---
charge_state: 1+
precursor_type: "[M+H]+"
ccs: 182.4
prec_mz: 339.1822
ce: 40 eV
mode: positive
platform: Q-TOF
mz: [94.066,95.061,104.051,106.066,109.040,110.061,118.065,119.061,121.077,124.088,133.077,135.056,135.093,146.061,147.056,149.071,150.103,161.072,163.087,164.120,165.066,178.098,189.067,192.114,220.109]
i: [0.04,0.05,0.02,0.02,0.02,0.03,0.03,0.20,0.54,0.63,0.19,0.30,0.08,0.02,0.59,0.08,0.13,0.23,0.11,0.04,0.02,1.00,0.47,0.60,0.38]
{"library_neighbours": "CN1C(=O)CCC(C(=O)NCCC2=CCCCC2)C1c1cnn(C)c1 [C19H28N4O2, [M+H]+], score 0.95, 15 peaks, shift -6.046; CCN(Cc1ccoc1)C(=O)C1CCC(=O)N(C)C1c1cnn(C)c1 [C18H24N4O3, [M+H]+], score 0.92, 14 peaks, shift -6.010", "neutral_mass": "338.1743", "formula": "C19H22N4O2", "fragments": "192.114 C10H14N3O+; 178.098 C9H12N3O+; 147.056 C8H7N2O+; 124.088 C6H10N3+; 121.077 C7H9N2+", "smiles": "CN1C(=O)CCC(C(=O)N2Cc3ccccc3C2)C1c1cnn(C)c1"}
